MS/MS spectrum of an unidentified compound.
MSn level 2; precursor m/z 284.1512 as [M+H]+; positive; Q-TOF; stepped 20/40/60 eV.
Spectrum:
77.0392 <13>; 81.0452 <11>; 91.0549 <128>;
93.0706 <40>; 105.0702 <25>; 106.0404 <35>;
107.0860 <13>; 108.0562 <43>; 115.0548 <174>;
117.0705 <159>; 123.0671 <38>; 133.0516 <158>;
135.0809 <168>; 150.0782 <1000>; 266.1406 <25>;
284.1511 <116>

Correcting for [M+H]+, the parent compound comes out at 284.1512 - 1.0073 = 283.1439 Da.
Against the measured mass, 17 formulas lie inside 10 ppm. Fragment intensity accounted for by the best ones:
C12H18FN5O2 -1.9 ppm, 99%
C15H17N5O +2.2 ppm, 100%
C12H21N5OS -9.7 ppm, 99%
Parsimony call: C15H17N5O (+2.2 ppm, RDBE 10) beats C12H18FN5O2, which covers the fragments equally but needs more heteroatom kinds.
Going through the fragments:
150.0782 C6H8N5+, loss of C9H10O
135.0809 C9H11O+, loss of C6H7N5
133.0516 C6H5N4+, loss of C9H13NO
117.0705 C9H9+, loss of C6H9N5O
115.0548 C9H7+, loss of C6H11N5O
93.0706 C7H9+, loss of C8H9N5O
91.0549 C7H7+, loss of C8H11N5O; benzyl/tropylium
Fragment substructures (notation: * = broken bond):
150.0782 *Nc1ncnc2c1ncn2C
135.0809 *C(CO)c1ccccc1C
133.0516 *c1ncnc2c1ncn2C
117.0705 *CC(*)c1ccccc1C
Note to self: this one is Cc1ccccc1C(CO)Nc1ncnc2c1ncn2C, C15H17N5O.
